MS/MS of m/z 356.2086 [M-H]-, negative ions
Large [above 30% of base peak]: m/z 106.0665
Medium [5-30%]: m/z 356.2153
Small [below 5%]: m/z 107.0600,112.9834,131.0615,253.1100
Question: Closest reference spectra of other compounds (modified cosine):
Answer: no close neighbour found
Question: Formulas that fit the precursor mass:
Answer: C19H27N5O2 (-1.7 ppm), C12H32FN7S2 (+4.0 ppm), C12H32N5O5P (+5.0 ppm), C11H32ClN9S (-8.7 ppm), C14H27N7O4 (+9.6 ppm); 30 CHNOPSFCl formulas within 10 ppm
Question: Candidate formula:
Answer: C19H27N5O2
Question: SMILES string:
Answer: CCN1CCOC(CNC(=O)c2cc[nH]c2C2CC2)C1c1cnn(C)c1
Question: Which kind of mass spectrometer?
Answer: Bruker timsTOF Pro 2
Question: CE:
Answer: 40 eV
Question: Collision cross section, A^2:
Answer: 187.8
